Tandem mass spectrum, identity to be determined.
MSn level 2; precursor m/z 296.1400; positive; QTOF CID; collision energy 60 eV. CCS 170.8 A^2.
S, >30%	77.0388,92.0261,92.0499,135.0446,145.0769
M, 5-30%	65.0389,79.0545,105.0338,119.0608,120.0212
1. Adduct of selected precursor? [M+H]+
2. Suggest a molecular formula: C17H17N3O2
3. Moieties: amide; methoxy; benzene ring; imidazole
4. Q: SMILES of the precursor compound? c1cccc(OC)c1C(=O)NC(C)c1nc2ccccc2[nH]1
